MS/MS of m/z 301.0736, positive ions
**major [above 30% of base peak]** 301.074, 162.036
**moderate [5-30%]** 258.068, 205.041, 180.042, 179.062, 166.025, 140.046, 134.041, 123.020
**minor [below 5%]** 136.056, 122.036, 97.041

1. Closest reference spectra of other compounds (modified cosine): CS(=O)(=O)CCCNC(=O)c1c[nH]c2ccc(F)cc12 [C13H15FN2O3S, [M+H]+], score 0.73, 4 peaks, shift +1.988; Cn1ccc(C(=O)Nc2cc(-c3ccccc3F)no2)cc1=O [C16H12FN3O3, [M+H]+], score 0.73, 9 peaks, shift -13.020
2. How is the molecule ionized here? [M+H]+
3. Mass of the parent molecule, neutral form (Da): 300.0659
4. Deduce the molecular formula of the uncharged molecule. C14H9FN4O3
5. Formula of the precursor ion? C14H10FN4O3+
6. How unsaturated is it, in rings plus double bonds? 12
7. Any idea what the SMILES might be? O=C(Nc1cc(-c2ccccc2F)no1)c1ccc(=O)[nH]n1
8. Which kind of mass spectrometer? Bruker timsTOF Pro 2
9. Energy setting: 20 eV
10. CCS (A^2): 166.0
